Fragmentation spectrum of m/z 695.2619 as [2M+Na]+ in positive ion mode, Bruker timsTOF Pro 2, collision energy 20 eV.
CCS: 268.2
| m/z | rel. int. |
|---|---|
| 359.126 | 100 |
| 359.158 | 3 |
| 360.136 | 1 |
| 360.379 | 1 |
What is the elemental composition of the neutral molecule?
C14H20N6O2S
